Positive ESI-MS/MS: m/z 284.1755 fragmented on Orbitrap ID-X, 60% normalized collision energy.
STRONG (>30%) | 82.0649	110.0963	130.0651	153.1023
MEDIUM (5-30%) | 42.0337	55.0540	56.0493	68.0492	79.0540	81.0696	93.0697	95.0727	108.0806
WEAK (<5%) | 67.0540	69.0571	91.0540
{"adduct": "[M+H]+", "formula": "C17H21N3O", "rdbe": "9", "smiles": "O=C(Cc1c[nH]c2ccccc12)NC1CN2CCC1CC2"}
